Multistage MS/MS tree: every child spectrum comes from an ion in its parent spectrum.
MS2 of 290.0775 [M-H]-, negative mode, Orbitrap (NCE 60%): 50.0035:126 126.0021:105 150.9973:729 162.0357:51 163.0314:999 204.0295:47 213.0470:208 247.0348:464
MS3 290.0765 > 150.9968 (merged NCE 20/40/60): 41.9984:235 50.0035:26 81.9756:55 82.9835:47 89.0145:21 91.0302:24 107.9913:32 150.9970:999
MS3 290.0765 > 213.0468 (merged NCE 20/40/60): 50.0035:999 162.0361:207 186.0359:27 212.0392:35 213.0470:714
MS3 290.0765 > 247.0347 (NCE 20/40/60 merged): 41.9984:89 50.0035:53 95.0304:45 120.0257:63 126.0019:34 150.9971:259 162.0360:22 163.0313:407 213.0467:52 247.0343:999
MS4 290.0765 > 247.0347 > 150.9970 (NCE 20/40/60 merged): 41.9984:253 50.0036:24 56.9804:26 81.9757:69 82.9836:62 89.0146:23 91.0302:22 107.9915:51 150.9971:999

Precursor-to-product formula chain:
C14H13FN3OS- -(C8H10FN)-> C6H3N2OS-
C14H13FN3OS- -(C2H5N)-> C12H8FN2OS- -(C6H5F)-> C6H3N2OS-
{"formula": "C14H14FN3OS", "name": "3-FLUORO-N-{5-METHYL-4H,5H,6H,7H-[1,3]THIAZOLO[5,4-C]PYRIDIN-2-YL}BENZAMIDE", "smiles": "CN1CCc2nc(NC(=O)c3cccc(F)c3)sc2C1"}
